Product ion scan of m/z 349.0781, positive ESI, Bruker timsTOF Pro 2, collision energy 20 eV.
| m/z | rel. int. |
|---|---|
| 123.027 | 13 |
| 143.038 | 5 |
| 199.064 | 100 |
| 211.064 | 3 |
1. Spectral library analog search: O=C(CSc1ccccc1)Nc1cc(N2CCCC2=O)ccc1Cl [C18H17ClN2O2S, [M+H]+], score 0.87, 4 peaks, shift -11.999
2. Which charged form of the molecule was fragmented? [M+H]+
3. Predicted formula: C17H17ClN2O2S
4. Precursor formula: C17H18ClN2O2S+
5. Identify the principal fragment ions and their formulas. 199.064 C9H12ClN2O+, 143.038 C6H8ClN2+, 123.027 C7H7S+
6. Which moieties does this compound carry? amide; thioether; benzene ring; aryl chloride
7. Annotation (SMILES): CCC(=O)Nc1ccc(Cl)c(NC(=O)CSc2ccccc2)c1
